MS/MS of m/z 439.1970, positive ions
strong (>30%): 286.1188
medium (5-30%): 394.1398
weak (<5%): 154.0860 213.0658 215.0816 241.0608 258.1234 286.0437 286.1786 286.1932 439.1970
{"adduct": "[M+H]+", "candidate_formulas": "C23H26N4O5 (-1.4 ppm), C20H32F2O6S (+2.2 ppm), C12H27F4N8O3P (+4.0 ppm); 86 CHNOPSFCl formulas within 5 ppm", "formula": "C23H26N4O5", "smiles": "CCNC(=O)CCc1nc2ccccc2n(CC(=O)Nc2cc(OC)cc(OC)c2)c1=O", "name": "3-(4-{[(3,5-DIMETHOXYPHENYL)CARBAMOYL]METHYL}-3-OXO-3,4-DIHYDROQUINOXALIN-2-YL)-N-ETHYLPROPANAMIDE", "instrument": "Orbitrap ID-X", "collision_energy": "15% (normalized)"}
